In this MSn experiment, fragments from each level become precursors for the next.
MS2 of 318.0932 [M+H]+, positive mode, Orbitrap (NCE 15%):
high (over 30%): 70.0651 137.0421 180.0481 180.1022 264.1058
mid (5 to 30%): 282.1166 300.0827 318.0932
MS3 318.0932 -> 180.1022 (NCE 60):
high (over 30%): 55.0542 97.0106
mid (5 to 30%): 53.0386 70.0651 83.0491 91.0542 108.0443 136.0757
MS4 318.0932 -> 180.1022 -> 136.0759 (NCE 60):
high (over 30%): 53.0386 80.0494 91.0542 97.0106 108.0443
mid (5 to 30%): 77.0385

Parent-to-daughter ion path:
C14H21ClNO3S+ -(C4H7ClOS)-> C10H14NO2+ -(C2H4O)-> C8H10NO+
formula	C14H20ClNO3S
smiles	O=C(NCCCCc1ccc(Cl)s1)C(O)C1(O)CCC1
